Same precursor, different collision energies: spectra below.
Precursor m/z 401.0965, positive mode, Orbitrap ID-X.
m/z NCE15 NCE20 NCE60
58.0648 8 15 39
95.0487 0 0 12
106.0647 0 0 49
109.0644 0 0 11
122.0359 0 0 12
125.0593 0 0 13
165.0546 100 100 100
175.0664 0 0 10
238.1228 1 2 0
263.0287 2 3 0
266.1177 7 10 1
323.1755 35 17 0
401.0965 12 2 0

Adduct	[M+H]+
Formula	C20H17FN2O4S
Smiles	COc1ccc(OC)c(C(=O)CSc2nccn(-c3cccc(F)c3)c2=O)c1
